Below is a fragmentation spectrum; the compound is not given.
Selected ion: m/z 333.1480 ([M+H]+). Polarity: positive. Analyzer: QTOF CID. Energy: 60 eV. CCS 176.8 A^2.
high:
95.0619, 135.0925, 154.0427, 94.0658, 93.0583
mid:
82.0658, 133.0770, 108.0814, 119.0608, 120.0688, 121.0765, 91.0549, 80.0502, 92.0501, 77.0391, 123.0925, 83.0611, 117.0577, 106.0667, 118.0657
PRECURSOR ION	C17H22ClN4O+
FRAGMENTS	154.0427 C8H9ClN+; 135.0925 C8H11N2+; 119.0608 C7H7N2+; 108.0814 C7H10N+; 95.0619 C5H7N2+; 94.0658 C6H8N+; 93.0583 C6H7N+; 82.0658 C5H8N+
FORMULA	C17H21ClN4O
RDBE	9
SMILES	Cc1ccc(Cl)cc1NC(=O)CN1CCCC1c1ccnn1C
